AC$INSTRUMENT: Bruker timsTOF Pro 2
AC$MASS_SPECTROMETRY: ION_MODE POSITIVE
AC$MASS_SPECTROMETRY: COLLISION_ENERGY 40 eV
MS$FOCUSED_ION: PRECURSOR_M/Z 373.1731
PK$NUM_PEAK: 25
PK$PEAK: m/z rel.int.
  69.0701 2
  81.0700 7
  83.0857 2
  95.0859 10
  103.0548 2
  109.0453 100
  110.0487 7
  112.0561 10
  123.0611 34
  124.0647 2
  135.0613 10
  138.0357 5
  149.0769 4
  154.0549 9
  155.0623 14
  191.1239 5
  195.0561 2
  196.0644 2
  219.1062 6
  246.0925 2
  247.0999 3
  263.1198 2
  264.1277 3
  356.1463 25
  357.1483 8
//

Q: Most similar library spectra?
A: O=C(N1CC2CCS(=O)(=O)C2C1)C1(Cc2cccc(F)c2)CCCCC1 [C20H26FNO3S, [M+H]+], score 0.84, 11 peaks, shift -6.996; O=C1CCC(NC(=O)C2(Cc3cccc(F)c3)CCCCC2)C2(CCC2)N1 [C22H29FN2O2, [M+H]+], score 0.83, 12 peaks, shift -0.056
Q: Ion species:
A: [M+H]+
Q: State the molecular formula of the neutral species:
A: C21H22F2N2O2
Q: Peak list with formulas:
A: 356.1463 C21H20F2NO2+, 112.0561 C6H7FN+, 109.0453 C7H6F+
Q: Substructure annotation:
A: amide; benzene ring; aryl fluoride
Q: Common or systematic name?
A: 2-fluoro-5-{1-[(3-fluorophenyl)methyl]cyclohexaneamido}benzamide
Q: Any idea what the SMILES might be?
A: NC(=O)c1cc(NC(=O)C2(Cc3cccc(F)c3)CCCCC2)ccc1F
